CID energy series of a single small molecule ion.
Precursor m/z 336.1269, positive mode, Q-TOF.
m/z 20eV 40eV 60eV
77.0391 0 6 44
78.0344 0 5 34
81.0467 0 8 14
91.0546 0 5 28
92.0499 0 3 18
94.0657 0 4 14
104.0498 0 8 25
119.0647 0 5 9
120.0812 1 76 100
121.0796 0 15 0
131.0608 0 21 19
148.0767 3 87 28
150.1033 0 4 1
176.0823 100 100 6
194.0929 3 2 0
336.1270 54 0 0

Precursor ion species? [M+H]+
For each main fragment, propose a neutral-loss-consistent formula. 176.0823 C9H10N3O+, 131.0608 C8H7N2+, 78.0344 C5H4N+
Neutral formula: C15H15F2N5O2
What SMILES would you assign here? O=C(Nc1ncccc1OC(F)F)c1ccc(N2CCCC2)nn1
